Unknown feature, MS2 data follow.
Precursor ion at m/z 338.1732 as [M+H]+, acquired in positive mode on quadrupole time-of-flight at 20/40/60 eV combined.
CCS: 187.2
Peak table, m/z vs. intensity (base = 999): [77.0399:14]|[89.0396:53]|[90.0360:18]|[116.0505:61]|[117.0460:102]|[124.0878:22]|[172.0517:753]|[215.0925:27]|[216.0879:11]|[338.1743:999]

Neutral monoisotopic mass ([M+H]+): 338.1732 - 1.0073 = 337.1659 Da
37 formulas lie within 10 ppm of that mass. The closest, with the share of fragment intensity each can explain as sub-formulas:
C14H20FN7O2 -1.0 ppm, 100%
C19H22F3NO +1.7 ppm, 89%
C17H19N7O +2.4 ppm, 100%
C15H24N5O2P -2.5 ppm, 100%
C14H23N7OS -7.6 ppm, 100%
Candidate C17H19N7O preferred (+2.4 ppm, RDBE 12); candidates such as C14H20FN7O2 achieve the same coverage only with more heteroatom kinds.
Interpretation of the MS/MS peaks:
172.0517 C9H6N3O+, loss of C8H14N4
117.0460 C7H5N2+, loss of C10H15N5O
Substructure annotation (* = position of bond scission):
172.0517 *C(=O)c1cnn(-c2ccccc2)n1
This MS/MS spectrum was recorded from CC(C)c1nnc2n1CCN(C(=O)c1cnn(-c3ccccc3)n1)C2, which has the formula C17H19N7O.
